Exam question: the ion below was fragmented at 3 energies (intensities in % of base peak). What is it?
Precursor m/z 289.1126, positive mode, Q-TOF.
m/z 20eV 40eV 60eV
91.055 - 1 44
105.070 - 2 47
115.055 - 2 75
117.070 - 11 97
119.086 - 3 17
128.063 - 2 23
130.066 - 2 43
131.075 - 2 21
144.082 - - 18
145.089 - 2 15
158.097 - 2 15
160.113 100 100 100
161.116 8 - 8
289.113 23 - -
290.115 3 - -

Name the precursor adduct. [M+H]+
Annotate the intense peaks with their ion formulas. 160.113 C11H14N+, 158.097 C11H12N+, 145.089 C10H11N+, 144.082 C10H10N+, 130.066 C9H8N+, 128.063 C10H8+, 119.086 C9H11+, 117.070 C9H9+
Determine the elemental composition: C14H16N4OS
Any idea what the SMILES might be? CC(C(=O)Nc1nncs1)N1CCc2ccccc2C1
